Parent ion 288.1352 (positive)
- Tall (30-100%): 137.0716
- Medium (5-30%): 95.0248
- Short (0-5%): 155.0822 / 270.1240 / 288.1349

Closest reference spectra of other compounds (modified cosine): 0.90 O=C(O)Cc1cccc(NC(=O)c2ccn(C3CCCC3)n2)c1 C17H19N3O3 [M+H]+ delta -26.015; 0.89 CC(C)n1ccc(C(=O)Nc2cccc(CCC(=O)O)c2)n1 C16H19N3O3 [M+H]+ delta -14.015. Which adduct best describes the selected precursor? [M+H]+. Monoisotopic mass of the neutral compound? 287.1270. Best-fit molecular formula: C15H17N3O3. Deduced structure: CC(C)n1ccc(C(=O)Nc2ccccc2CC(=O)O)n1. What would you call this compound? 2-{2-[1-(propan-2-yl)-1H-pyrazole-3-amido]phenyl}acetic acid. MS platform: Bruker timsTOF Pro 2. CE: 20 eV.
